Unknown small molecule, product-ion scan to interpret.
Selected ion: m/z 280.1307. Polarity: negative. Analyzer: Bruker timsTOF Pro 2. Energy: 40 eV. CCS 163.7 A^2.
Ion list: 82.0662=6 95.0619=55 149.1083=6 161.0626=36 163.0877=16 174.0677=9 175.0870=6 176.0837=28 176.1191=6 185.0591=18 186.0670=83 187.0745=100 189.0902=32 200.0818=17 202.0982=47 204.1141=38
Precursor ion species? [M-H]-
Monoisotopic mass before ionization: 281.1376
Parent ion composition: C13H18N3O4-
What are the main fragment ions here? 204.1141 C11H14N3O-, 202.0982 C11H12N3O-, 200.0818 C11H10N3O-, 186.0670 C10H8N3O-, 176.0837 C9H10N3O-, 174.0677 C9H8N3O-, 163.0877 C9H11N2O-, 95.0619 C5H7N2-
Interpret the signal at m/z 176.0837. C9H10N3O-
The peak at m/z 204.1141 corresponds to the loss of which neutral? C2H4O3
Formula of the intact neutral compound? C13H19N3O4
How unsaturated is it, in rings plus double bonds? 6
Substructures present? carboxylic acid; amide; methoxy; pyrrolidine; pyrazole
Can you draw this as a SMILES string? COCC1(C(=O)O)CCCN1C(=O)c1cn(C)nc1C
